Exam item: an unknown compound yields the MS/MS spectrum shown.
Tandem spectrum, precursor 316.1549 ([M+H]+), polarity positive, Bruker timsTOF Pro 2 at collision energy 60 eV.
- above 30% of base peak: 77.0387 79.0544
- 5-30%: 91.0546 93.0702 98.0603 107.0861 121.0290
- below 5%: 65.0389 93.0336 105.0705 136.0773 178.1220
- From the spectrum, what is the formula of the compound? C18H21NO4
- Give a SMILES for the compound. C12CC(CC1C(=O)NCCOc1ccc(C(=O)O)cc1)C1CC12
